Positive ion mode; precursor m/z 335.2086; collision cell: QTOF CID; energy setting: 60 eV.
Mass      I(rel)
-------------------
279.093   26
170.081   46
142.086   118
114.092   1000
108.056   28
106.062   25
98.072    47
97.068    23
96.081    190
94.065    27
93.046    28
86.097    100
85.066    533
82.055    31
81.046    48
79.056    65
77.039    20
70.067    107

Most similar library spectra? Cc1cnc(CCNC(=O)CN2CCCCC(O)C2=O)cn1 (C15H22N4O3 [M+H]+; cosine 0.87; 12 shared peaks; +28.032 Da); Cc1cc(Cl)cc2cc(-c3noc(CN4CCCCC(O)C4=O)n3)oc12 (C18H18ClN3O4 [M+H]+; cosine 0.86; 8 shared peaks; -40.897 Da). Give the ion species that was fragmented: [M+H]+. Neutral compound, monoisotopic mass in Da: 334.2005. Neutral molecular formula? C17H26N4O3. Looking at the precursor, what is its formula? C17H27N4O3+. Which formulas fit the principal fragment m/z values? 114.092 C6H12NO+; 96.081 C6H10N+; 85.066 C5H9O+. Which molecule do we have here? N-(1-cyclopentyl-5-methyl-1H-pyrazol-4-yl)-2-(3-hydroxy-2-oxoazepan-1-yl)acetamide. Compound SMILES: Cc1c(NC(=O)CN2CCCCC(O)C2=O)cnn1C1CCCC1.
